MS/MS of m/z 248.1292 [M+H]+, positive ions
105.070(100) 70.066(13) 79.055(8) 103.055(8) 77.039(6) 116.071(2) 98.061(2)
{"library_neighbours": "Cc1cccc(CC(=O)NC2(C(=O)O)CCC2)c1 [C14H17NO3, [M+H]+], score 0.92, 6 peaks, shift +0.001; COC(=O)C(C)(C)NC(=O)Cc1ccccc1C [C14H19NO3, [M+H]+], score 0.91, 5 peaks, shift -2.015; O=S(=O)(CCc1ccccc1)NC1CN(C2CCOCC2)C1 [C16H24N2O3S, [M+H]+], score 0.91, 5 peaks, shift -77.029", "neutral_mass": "247.1208", "formula": "C14H17NO3", "fragments": "105.070 C8H9+; 79.055 C6H7+; 70.066 C4H8N+", "smiles": "OC(=O)C1(NC(=O)Cc2ccc(C)cc2)CCC1", "instrument": "Bruker timsTOF Pro 2", "collision_energy": "40 eV", "ccs": "232.7"}
